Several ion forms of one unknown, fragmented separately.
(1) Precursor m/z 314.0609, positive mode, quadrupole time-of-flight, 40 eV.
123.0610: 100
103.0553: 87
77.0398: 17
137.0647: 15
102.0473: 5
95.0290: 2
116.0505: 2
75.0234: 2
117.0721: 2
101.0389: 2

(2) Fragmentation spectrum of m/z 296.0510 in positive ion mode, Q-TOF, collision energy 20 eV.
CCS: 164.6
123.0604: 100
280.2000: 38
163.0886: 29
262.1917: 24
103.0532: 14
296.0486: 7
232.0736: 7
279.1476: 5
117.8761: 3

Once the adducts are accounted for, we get 313.0536 from 314.0609 as [M+H]+; 313.0543 from 296.0510 as [M+H-H2O]+.
- Which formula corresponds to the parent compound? C12H12FN3O4S
- For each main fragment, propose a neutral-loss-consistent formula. from the [M+H]+ precursor, 123.0610 C8H8F+
- Structure, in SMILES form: O=C(O)c1cn[nH]c1S(=O)(=O)NCCc1ccccc1F
